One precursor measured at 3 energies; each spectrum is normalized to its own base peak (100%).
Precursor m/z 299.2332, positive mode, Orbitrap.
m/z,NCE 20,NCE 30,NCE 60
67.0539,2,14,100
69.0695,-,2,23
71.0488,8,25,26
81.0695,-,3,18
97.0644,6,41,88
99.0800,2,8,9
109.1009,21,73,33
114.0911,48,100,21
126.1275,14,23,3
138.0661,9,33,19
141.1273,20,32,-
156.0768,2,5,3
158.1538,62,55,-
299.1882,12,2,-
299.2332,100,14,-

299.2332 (C16H31N2O3+) dominates at low energy and 67.0539 (C5H7+) at high energy.
Q: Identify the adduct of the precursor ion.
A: [M+H]+
Q: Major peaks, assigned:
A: 158.1538 C9H20NO+; 141.1273 C9H17O+; 126.1275 C8H16N+; 114.0911 C6H12NO+; 109.1009 C8H13+; 97.0644 C6H9O+; 81.0695 C6H9+; 71.0488 C4H7O+
Q: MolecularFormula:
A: C16H30N2O3
Q: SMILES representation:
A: CCC1(CC)C(NC(=O)C(N)C2CCOCC2)CC1OC
